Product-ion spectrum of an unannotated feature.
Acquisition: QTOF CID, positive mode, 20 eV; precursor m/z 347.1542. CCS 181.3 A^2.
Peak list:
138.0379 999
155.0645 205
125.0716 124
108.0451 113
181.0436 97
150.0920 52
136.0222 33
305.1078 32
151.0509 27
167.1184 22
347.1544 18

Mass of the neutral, [M+H]+ basis: 347.1542 - 1.0073 = 346.1469 Da
Candidates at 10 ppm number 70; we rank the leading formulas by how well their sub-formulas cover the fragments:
C17H22N4O2S +1.7 ppm, 100%
C14H23FN4O3S -1.6 ppm, 98%
C15H27N2O3PS -3.1 ppm, 98%
Tie-break: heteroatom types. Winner C17H22N4O2S (+1.7 ppm, RDBE 9); runner-up C14H23FN4O3S needs more element kinds.
Fragments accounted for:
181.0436 C8H9N2OS+, loss of C9H14N2O
155.0645 C7H11N2S+, loss of C10H12N2O2
150.0920 C9H12NO+, loss of C8H11N3OS
138.0379 C7H8NS+, loss of C10H15N3O2
136.0222 C7H6NS+, loss of C10H17N3O2
125.0716 C6H9N2O+, loss of C11H14N2OS
108.0451 C6H6NO+, loss of C11H17N3OS
Annotated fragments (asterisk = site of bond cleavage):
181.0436 *C(=O)NC(c1nccs1)C1CC1
155.0645 *NC(c1nccs1)C1CC1
150.0920 *Cc1cccnc1OC(C)C
138.0379 *C(c1nccs1)C1CC1
Final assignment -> 3-[cyclopropyl(1,3-thiazol-2-yl)methyl]-1-{[2-(propan-2-yloxy)pyridin-3-yl]methyl}urea, C17H22N4O2S, c1(OC(C)C)ncccc1CNC(=O)NC(c1nccs1)C1CC1
